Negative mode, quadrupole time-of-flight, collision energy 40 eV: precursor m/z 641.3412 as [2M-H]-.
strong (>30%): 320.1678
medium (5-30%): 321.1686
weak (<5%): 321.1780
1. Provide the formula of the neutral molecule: C18H24FNO3
